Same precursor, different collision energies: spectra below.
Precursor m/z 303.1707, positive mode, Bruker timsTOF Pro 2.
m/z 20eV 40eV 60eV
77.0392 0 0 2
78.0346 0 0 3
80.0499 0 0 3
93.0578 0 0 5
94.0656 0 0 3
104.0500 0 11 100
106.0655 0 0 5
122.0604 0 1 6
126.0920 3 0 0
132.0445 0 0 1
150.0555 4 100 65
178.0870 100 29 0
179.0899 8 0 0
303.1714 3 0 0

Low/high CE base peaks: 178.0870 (C10H12NO2+) / 104.0500 (C7H6N+).
Q: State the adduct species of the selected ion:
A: [M+H]+
Q: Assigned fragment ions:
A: 178.0870 C10H12NO2+; 150.0555 C8H8NO2+; 104.0500 C7H6N+
Q: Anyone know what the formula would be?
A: C17H22N2O3
Q: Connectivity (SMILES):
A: CCOC(=O)C(Cc1ccncc1)NC(=O)C1CC=CCC1
